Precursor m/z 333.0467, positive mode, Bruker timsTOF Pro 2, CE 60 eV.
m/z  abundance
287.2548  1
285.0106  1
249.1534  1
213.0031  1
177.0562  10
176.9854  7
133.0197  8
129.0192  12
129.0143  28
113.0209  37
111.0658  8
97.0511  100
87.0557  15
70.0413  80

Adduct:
[M+H]+
Which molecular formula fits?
C11H10F2N4O4S
Proposed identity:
methyl 2-[3-(2,4-difluorobenzenesulfonamido)-1H-1,2,4-triazol-1-yl]acetate
Enter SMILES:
c1(F)cc(F)ccc1S(=O)(=O)Nc1ncn(CC(=O)OC)n1
